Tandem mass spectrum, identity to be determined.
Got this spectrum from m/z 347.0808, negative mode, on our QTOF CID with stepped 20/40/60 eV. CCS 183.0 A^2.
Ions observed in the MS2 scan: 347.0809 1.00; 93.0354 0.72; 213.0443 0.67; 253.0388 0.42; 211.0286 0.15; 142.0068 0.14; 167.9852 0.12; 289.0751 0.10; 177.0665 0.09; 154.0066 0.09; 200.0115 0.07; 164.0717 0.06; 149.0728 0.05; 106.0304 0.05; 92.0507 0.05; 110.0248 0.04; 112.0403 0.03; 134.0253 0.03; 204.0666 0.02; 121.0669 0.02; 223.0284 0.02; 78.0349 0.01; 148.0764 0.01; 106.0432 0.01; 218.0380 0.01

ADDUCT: [M-H]-
NEUTRAL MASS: 348.0877
PRECURSOR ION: C17H16ClN2O4-
FRAGMENTS: 253.0388 C11H10ClN2O3-, 213.0443 C9H10ClN2O2-, 93.0354 C6H5O-
FORMULA: C17H17ClN2O4
RDBE: 10
GROUPS: amide, phenol, benzene ring, aryl chloride
SMILES: c1(Cl)cc(NC(=O)C(C)NC(=O)COc2ccccc2)ccc1O
